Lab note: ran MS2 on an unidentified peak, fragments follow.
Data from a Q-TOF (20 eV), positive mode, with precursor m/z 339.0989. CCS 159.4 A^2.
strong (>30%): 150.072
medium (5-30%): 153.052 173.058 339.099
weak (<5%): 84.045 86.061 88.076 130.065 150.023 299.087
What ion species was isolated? [M+H]+. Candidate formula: C13H17F3N2O3S. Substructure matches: sulfonamide; benzene ring; morpholine; trifluoromethyl. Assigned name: N-{2-[2-(trifluoromethyl)phenyl]ethyl}morpholine-4-sulfonamide. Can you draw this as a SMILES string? O=S(=O)(NCCc1ccccc1C(F)(F)F)N1CCOCC1.
